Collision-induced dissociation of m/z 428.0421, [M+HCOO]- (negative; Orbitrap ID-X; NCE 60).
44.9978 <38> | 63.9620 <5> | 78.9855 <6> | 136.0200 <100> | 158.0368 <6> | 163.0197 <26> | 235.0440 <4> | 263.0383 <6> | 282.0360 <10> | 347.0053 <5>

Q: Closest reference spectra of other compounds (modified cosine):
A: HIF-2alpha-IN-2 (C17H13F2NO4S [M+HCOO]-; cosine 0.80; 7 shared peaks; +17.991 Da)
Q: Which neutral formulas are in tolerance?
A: C17H12F3NO4S (0.0 ppm), C11H11F6NO7 (-0.2 ppm), C15H15ClN3O5P (+0.3 ppm), C16H10FN7S2 (+4.1 ppm); 83 CHNOPSFCl formulas within 5 ppm
Q: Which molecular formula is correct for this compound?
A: C17H12F3NO4S
Q: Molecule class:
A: Organic oxygen compounds > Organooxygen compounds > Ethers
Q: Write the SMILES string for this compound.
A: c1cc(S(C)(=O)=O)c2c(c1Oc1cc(F)cc(C#N)c1)CC(F)(F)C2O
